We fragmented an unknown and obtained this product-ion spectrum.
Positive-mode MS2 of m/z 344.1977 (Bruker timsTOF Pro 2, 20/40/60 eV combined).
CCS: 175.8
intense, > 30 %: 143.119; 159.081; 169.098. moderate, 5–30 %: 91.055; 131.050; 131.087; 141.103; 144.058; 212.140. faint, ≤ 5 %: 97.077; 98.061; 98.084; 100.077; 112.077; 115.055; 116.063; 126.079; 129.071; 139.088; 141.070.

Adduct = [M+H]+
Formula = C19H25N3O3
Smiles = Cc1c(C(C)NC(=O)N2CCN3CCOCC3C2)oc2ccccc12
